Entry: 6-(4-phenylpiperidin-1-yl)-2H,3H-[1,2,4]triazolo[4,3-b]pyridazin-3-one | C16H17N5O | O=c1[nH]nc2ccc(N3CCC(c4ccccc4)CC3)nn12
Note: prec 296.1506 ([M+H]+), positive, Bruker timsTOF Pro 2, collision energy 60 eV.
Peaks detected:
large [> 30 %] | 79.0290 91.0544 [C7H7+] 115.0548 [C9H7+] 117.0701 [C9H9+]
medium [5–30 %] | 80.0494 [C5H6N+] 81.0449 92.0491 93.0449 94.0397 95.0602 103.0543 [C8H7+] 105.0703 [C8H9+] 119.0603 122.0715 128.0629 [C10H8+] 129.0703 [C10H9+]
Collision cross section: 175.7
